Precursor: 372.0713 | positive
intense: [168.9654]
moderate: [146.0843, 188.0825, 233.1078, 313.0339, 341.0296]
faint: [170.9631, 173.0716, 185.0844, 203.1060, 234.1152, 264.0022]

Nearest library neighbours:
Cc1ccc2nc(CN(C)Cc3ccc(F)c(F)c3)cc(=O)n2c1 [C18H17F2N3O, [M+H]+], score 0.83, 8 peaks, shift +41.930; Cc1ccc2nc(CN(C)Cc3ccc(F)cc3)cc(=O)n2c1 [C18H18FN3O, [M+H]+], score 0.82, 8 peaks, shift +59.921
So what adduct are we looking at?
[M+H]+
What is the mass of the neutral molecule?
371.0633
Which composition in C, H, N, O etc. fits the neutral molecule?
C18H18BrN3O
Formula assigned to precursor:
C18H19BrN3O+
Can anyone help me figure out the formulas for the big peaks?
341.0296 C17H14BrN2O+, 203.1060 C11H13N3O+, 188.0825 C10H10N3O+, 168.9654 C7H6Br+, 146.0843 C9H10N2+
Structure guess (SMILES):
Cc1ccc2nc(CN(C)Cc3ccc(Br)cc3)cc(=O)n2c1
MS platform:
Bruker timsTOF Pro 2
Energy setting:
40 eV
Collision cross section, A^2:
176.8
